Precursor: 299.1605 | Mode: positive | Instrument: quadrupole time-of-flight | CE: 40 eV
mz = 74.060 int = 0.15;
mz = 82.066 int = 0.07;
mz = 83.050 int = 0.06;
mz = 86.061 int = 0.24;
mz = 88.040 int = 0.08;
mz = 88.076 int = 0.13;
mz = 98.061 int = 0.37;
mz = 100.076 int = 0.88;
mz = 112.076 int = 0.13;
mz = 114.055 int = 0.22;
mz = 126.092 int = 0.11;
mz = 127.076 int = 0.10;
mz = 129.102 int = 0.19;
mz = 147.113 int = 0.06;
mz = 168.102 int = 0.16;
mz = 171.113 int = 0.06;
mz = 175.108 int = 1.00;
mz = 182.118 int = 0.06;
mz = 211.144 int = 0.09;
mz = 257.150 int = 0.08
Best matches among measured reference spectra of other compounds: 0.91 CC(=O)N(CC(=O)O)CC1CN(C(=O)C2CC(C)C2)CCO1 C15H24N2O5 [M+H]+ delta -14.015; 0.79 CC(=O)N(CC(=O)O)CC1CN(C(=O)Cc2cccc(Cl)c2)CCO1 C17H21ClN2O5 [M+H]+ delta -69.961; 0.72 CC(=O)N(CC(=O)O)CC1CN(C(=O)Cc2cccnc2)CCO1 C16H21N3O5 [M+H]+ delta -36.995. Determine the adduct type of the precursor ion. [M+H]+. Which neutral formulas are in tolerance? C14H28ClFOS (-0.4 ppm), C14H22N2O5 (+1.2 ppm), C15H26N2S2 (-1.7 ppm), C11H23FN2O6 (-2.7 ppm), C13H25F2O3P (+7.7 ppm); 26 CHNOPSFCl formulas within 10 ppm. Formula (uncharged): C14H22N2O5. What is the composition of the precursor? C14H23N2O5+. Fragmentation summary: 175.108 C7H15N2O3+, 114.055 C5H8NO2+, 100.076 C5H10NO+, 98.061 C5H8NO+, 86.061 C4H8NO+. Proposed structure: C(=O)(O)CN(CC1CN(C(=O)C2CCC2)CCO1)C(C)=O. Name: 2-{N-[(4-cyclobutanecarbonylmorpholin-2-yl)methyl]acetamido}acetic acid.
